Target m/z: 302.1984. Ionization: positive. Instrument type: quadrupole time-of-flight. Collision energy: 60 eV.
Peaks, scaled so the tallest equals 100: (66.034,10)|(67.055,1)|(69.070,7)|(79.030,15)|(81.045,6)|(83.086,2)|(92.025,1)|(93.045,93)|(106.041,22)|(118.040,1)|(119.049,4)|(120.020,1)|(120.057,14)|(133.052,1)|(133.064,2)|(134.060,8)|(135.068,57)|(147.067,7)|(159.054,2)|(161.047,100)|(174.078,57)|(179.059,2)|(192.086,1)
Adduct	[M+H]+
Neutral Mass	301.1903
Precursor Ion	C16H24N5O+
Formula	C16H23N5O
Rdbe	8
Smiles	CN(CCC1CCCCC1)C(=O)c1nc2nccc(C)n2n1
